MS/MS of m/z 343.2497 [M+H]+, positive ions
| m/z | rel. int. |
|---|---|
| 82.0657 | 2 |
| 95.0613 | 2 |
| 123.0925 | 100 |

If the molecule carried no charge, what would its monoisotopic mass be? 342.2420
Top-ranked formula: C20H30N4O
Major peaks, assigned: 123.0925 C7H11N2+
Molecular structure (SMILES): c1(CC)nn(C)cc1CNCC1OCCN(CC)C1c1ccccc1
Library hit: [(3-ethyl-1-methyl-1H-pyrazol-4-yl)methyl]({[(2S,3S)-4-ethyl-3-phenylmorpholin-2-yl]methyl})amine
Instrument: Bruker timsTOF Pro 2
Collision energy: 40 eV
Collision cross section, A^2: 188.7
